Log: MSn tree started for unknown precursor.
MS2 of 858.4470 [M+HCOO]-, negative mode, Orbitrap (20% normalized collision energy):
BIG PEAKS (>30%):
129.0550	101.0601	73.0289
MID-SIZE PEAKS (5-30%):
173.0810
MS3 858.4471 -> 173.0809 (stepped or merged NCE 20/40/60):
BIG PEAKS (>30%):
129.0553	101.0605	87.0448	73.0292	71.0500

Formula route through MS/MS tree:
C42H68NO17- -(C34H55NO13)-> C8H13O4-
{"formula": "C41H67NO15", "class": "Organooxygen compounds / Carbohydrates and carbohydrate conjugates", "np_class": "Polyketides; Macrolides; Erythromycins", "name": "Midecamycin", "smiles": "C1C(C)C(O)C=CC=CCC(C)OC(=O)CC(OC(=O)CC)C(OC)C(OC2OC(C)C(OC3CC(C)(O)C(OC(=O)CC)C(C)O3)C(N(C)C)C2O)C1CC=O", "main_genus": "Streptomyces"}
